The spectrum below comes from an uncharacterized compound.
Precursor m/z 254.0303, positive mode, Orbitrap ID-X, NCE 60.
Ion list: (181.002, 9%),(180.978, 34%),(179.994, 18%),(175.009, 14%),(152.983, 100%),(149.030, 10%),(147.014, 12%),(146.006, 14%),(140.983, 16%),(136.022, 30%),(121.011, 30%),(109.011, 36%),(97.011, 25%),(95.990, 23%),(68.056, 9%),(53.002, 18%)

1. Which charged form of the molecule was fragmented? [M+H]+
2. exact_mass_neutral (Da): 253.0231
3. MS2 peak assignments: 180.978 C8H5OS2+, 179.994 C8H6NS2+, 109.011 C6H5S+, 95.990 C4H2NS+, 53.002 C3HO+
4. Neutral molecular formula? C11H11NO2S2
5. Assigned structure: CCOC(=O)c1c(-c2cccs2)csc1N
